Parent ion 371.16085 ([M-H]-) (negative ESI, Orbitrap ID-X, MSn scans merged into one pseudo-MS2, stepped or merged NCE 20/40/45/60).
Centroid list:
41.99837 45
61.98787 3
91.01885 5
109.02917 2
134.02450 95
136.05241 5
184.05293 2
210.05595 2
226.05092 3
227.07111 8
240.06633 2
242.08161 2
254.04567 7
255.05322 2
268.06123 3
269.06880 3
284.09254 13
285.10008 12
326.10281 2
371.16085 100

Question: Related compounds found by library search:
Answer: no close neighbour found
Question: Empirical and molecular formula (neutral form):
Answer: C20H24N2O5
Question: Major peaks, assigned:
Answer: 284.09254 C16H14NO4-, 134.02450 C7H4NO2-, 41.99837 CNO-
Question: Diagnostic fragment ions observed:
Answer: 41.99837 = cyanate
Question: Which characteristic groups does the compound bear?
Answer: amide; methoxy; benzene ring
Question: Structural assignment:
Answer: COc1cc(C(=O)Nc2cccc(OCC(=O)N(C)C)c2)cc(OC)c1C
